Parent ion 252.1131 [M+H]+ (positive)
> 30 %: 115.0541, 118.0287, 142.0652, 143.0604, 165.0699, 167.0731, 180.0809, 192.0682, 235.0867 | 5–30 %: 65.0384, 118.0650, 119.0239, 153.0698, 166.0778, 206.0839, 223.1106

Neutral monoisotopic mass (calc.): 251.1059
Formulas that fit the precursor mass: C15H13N3O (-0.2 ppm), C7H17N5O3S (+2.4 ppm), C12H14FN3O2 (-4.7 ppm); 5 CHNOPSFCl formulas within 5 ppm
Provide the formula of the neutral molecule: C15H13N3O
Proposed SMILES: Cc1ccc(-c2cc(-c3ccco3)nc(N)n2)cc1
Instrument: Orbitrap ID-X
CE: NCE 60%
